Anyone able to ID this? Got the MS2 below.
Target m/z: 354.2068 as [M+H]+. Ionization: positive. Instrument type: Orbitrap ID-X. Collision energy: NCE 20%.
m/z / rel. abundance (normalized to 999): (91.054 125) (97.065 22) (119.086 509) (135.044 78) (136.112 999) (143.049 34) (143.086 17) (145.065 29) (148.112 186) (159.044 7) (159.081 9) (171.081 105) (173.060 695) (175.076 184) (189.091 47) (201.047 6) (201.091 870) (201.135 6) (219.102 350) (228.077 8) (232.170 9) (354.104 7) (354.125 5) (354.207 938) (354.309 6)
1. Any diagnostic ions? 91.054 = benzyl/tropylium
2. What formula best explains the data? C22H27NO3
3. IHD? 10
4. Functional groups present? secondary amine, benzene ring
5. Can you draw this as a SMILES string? C1COCCC1(CNCC(C)c1ccccc1)c1ccc2c(c1)OCO2
